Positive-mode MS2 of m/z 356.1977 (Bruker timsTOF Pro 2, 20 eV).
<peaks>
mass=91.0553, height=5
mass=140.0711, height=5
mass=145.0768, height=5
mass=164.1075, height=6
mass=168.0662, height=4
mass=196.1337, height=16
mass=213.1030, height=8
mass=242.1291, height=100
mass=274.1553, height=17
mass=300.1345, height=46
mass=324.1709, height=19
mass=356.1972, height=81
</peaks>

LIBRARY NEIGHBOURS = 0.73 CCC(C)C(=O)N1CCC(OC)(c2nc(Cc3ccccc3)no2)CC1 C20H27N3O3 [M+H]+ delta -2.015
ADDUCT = [M+H]+
CANDIDATE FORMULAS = C13H25N9OS (+0.4 ppm), C20H25N3O3 (+2.3 ppm), C18H27F2N3S (+3.0 ppm), C18H24F3N3O (+9.2 ppm); 43 CHNOPSFCl formulas within 10 ppm
FORMULA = C20H25N3O3
PRECURSOR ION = C20H26N3O3+
DIAGNOSTIC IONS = 91.0553 = benzyl/tropylium
RDBE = 10
GROUPS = amide, methoxy, benzene ring, piperidine
SMILES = COC1(c2nc(Cc3ccccc3)no2)CCN(C(=O)CC2CC2)CC1
NAME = 1-[4-(3-benzyl-1,2,4-oxadiazol-5-yl)-4-methoxypiperidin-1-yl]-2-cyclopropylethan-1-one
